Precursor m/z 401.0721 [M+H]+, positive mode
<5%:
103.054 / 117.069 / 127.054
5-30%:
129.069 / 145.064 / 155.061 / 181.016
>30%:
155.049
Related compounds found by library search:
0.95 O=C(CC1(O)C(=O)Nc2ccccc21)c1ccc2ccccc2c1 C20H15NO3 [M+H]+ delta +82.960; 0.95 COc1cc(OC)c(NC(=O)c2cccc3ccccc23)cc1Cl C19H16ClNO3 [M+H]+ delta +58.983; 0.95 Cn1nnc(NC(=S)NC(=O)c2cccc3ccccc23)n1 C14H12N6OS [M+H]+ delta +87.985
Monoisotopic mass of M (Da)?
400.0648
Formula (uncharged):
C20H17ClN2O3S
Connectivity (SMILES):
O=C(Nc1ccc(Cl)c(N2CCCS2(=O)=O)c1)c1cccc2ccccc12
Instrument:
Orbitrap ID-X
Which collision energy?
60% (normalized)
